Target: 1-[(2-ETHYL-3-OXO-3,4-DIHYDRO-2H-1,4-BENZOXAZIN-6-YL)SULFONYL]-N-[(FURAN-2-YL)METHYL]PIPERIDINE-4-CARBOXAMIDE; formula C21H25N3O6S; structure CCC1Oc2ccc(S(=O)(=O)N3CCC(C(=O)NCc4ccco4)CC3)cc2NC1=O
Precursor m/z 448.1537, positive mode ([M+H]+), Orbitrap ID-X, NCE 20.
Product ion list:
moz=81.0330, ab=100, ann=C5H5O+ | moz=323.1058, ab=5, ann=C15H19N2O4S+ | moz=351.1005, ab=11, ann=C16H19N2O5S+ | moz=366.1111, ab=2, ann=C16H20N3O5S+ | moz=448.1534, ab=3, ann=C21H26N3O6S+
